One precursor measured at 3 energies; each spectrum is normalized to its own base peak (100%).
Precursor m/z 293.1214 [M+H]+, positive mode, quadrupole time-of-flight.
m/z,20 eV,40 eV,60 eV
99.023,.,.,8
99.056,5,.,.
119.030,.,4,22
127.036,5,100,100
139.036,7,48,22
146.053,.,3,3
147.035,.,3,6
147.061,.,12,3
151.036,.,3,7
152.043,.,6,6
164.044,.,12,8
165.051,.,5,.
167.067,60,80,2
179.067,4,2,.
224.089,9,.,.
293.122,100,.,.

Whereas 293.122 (C14H15F2N4O+) is the most intense fragment under gentle conditions, 127.036 (C7H5F2+) prevails under harsh ones.
1. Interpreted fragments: 167.067 C10H9F2+, 164.044 C10H6F2+, 147.061 C10H8F+, 139.036 C8H5F2+, 127.036 C7H5F2+, 119.030 C8H4F+
2. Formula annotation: C14H14F2N4O
3. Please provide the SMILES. O=C(Cn1ccnn1)NCC1(c2ccc(F)cc2F)CC1
